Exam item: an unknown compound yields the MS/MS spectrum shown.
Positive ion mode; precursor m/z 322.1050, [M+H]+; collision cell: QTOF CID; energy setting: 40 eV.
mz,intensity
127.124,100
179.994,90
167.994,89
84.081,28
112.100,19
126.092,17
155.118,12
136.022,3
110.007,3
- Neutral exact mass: 321.0970
- Calculated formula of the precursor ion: C15H20N3OS2+
- Which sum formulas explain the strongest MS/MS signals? 179.994 C8H6NS2+; 167.994 C7H6NS2+; 155.118 C8H15N2O+; 136.022 C7H6NS+; 127.124 C7H15N2+; 126.092 C7H12NO+; 112.100 C6H12N2+; 84.081 C5H10N+
- Any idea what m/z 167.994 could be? C7H6NS2+
- From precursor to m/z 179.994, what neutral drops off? C7H14N2O
- Which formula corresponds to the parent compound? C15H19N3OS2
- Equivalents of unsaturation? 8
- Which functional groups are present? lactam, tertiary amine, piperazine, thiophene, thiazole
- Give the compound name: 1,3,3-trimethyl-4-{[2-(thiophen-2-yl)-1,3-thiazol-5-yl]methyl}piperazin-2-one
- SMILES: CN1CCN(Cc2cnc(-c3cccs3)s2)C(C)(C)C1=O
